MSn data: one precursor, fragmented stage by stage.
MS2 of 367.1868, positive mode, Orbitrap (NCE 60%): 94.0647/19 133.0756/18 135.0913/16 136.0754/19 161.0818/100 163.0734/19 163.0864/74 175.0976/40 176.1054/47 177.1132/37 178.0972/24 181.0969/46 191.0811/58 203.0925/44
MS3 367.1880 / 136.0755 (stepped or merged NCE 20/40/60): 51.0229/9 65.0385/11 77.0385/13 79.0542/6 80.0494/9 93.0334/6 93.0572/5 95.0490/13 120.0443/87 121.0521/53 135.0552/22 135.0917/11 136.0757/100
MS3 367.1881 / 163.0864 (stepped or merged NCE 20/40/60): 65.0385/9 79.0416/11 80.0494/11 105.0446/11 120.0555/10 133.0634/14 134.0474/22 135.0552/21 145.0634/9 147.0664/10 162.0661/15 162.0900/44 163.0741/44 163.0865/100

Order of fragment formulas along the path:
C19H23N6O2+, minus C10H12N4O gives C9H11N2O+
Adduct	[M+H]+
Formula	C19H22N6O2
Smiles	C1CN(c2cncc(C(=O)Nc3ccc4nc(N(C)C)[nH]c4c3)c2)CCO1
